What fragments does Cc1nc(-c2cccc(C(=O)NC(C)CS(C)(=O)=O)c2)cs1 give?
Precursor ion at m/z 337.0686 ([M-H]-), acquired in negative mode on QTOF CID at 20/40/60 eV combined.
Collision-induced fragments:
63.9619[0.074]
77.9782[0.196]
78.9857[1.000]
93.0016[0.815]
217.0442[0.272]
243.0592[0.086]
337.0681[0.689]
